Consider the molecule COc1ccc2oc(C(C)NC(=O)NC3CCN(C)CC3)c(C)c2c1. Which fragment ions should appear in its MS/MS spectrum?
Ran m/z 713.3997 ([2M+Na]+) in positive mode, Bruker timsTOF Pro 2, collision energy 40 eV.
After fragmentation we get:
BEGIN PEAKS
137.1048   174
189.0916   31
211.0748   34
254.0787   48
368.1943   999
END PEAKS
